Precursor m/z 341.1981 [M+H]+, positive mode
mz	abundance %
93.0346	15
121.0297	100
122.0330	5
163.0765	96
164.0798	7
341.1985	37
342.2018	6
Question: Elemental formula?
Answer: C19H24N4O2
Question: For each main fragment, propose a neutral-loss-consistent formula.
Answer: 163.0765 C10H11O2+, 121.0297 C7H5O2+, 93.0346 C6H5O+
Question: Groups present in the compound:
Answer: amide; benzene ring; piperidine
Question: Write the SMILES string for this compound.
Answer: O=C(c1ccc(OCCC)cc1)N1CCC(Nc2cccnn2)CC1
Question: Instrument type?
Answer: Bruker timsTOF Pro 2
Question: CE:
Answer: 20/40/60 eV combined
Question: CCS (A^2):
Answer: 187.9
